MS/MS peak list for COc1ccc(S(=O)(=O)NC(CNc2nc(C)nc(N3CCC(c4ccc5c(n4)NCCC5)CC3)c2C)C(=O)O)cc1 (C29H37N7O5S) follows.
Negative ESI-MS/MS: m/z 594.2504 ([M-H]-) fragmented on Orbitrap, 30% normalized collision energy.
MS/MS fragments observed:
171.012 <100%> "C7H7O3S-"
186.022 <11%>
212.038 <56%> "C9H10NO3S-"
337.213 <24%>
594.249 <21%> "C29H36N7O5S-"
